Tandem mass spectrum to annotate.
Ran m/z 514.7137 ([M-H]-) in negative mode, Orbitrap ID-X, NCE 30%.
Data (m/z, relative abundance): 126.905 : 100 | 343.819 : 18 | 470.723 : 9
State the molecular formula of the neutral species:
C7H3I3O3
Write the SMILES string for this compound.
O=C(O)c1c(I)cc(I)c(O)c1I
Compound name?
3-Hydroxy-2,4,6-triiodobenzoic acid
